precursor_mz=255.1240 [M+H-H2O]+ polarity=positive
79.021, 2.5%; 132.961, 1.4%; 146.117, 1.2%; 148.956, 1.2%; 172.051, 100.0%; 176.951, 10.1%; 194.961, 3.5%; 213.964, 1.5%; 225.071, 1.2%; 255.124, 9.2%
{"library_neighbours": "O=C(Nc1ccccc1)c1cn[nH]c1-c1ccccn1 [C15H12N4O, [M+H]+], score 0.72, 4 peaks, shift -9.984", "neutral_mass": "272.1273", "formula": "C14H16N4O2", "smiles": "c1cccc2c1CN(Cc1cn(C)nn1)C(C(=O)O)C2", "instrument": "Orbitrap ID-X", "collision_energy": "15% (normalized)"}
